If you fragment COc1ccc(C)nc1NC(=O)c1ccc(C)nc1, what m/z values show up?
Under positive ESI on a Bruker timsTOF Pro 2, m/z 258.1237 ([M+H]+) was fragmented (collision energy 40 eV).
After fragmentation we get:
HIGH, over 30%: [92.050,120.045]
MID, 5 to 30%: [65.039,94.065]
LOW, up to 5%: [165.067]
